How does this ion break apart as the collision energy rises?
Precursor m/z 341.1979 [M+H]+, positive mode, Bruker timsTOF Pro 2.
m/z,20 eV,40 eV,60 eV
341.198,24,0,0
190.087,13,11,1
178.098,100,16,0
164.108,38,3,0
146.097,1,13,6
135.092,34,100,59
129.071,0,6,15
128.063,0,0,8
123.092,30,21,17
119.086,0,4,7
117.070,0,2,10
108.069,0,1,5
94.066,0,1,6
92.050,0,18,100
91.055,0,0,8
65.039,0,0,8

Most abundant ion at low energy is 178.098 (C9H12N3O+); at high energy it is 92.050 (C6H6N+).
formula	C19H24N4O2
smiles	C(=O)(NCc1cccnc1N(C)C)N1CCc2ccccc2C1CO
